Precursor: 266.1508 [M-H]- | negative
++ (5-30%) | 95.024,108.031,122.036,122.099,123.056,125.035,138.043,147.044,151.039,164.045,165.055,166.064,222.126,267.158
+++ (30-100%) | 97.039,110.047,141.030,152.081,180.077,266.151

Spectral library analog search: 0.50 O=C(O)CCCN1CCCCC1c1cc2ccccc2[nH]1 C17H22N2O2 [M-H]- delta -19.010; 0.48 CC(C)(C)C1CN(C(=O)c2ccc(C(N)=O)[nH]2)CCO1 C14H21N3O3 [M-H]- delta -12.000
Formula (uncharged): C13H21N3O3
Write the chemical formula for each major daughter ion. 180.077 C8H10N3O2-; 152.081 C7H10N3O-; 125.035 C5H5N2O2-; 110.047 C5H6N2O-; 97.039 C4H5N2O-
Report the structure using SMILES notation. Cn1nc(C(=O)N2CCOC(C(C)(C)C)C2)cc1O
Instrument: Bruker timsTOF Pro 2
Which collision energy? 40 eV
Collision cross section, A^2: 181.2
